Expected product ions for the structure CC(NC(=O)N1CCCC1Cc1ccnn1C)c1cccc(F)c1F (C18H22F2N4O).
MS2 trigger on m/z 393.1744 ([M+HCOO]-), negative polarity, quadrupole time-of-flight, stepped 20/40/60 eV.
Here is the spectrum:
93.015 = 4
113.020 = 6
162.033 = 2
179.062 = 13
189.115 = 7
327.163 = 16
347.170 = 100
CCS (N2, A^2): 193.2
